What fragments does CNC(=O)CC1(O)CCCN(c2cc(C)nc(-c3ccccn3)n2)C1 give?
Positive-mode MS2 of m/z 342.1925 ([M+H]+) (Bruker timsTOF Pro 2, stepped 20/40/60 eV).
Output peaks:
strong (>30%): 269.141 [C15H17N4O+] 342.193 [C18H24N5O2+]
medium (5-30%): 105.045 [C6H5N2+] 170.072 [C10H8N3+] 187.099 [C10H11N4+] 199.099 [C11H11N4+] 213.114 [C12H13N4+] 241.119 265.145 [C16H17N4+] 293.140 [C17H17N4O+] 324.182 [C18H22N5O+]
weak (<5%): 172.087 [C10H10N3+]
Collision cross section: 182.3
